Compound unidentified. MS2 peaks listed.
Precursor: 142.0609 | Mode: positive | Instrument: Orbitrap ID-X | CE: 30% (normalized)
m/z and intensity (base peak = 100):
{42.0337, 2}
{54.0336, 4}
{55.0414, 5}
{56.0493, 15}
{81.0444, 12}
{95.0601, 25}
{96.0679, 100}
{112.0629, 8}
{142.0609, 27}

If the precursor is [M+H]+, then M = 142.0609 - 1.0073 = 141.0536 Da.
Candidate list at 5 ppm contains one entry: C5H7N3O2 (-1.4 ppm, RDBE 4).
Subformula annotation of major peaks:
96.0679 C5H8N2+, loss of a nitro radical (NO2)
95.0601 C5H7N2+, loss of HNO2
81.0444 C4H5N2+, loss of CH3NO2
Answer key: dimetridazole (C5H7N3O2); SMILES Cc1ncc([N+](=O)[O-])n1C
